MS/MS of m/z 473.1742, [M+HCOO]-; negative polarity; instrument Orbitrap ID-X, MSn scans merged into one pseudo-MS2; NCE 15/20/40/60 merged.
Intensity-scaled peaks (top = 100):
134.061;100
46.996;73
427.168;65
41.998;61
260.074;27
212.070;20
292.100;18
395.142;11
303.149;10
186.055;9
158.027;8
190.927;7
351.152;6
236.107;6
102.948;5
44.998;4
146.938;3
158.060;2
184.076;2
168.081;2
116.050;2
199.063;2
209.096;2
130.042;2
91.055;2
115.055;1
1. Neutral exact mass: 428.1770
2. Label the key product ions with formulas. 427.168 C23H27N2O4S-; 395.142 C22H23N2O3S-; 292.100 C15H18NO3S-; 260.074 C14H14NO2S-; 212.070 C13H10NO2-; 134.061 C8H8NO-; 46.996 CH3S-; 41.998 CNO-
3. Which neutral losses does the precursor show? CH2O2 (formic acid from the adduct) to 427.168
4. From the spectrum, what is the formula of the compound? C23H28N2O4S
5. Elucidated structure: C(c1ccccc1)C(NC(=O)c1ccc(C)cc1)C(=O)NC(CCSC)C(=O)OC
